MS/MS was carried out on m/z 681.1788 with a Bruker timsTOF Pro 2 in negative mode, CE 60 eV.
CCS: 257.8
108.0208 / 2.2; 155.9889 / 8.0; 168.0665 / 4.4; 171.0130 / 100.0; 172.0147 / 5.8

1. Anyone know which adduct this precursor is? [2M-H]-
2. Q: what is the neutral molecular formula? C15H19NO6S
3. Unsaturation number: 7
4. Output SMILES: CS(=O)(=O)c1ccc(OCCC(=O)N2CCC(C(=O)O)C2)cc1
